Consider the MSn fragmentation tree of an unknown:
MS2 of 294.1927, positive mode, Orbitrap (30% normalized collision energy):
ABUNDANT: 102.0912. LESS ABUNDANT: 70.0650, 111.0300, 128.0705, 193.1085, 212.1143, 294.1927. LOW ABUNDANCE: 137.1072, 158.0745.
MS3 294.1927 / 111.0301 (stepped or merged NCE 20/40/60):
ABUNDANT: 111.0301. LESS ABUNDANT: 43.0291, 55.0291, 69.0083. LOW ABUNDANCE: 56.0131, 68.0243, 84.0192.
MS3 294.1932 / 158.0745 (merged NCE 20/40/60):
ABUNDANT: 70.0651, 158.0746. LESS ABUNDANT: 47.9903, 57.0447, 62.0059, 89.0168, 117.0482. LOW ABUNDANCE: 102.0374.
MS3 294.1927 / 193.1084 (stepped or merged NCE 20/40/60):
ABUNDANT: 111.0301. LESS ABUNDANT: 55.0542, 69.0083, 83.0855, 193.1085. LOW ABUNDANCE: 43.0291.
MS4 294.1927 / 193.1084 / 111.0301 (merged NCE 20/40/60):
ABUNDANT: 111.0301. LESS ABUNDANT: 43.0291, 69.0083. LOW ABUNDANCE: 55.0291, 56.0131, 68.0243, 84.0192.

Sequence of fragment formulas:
C14H24N5O2+, minus C11H21NO gives C3H3N4O+
C14H24N5O2+, minus C5H11NO gives C9H13N4O+, minus C6H10 gives C3H3N4O+
1. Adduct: [M+H]+
2. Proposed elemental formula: C14H23N5O2
3. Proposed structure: C1(OC)CCN(C(=O)Nc2ncn(C3CCCCC3)n2)C1
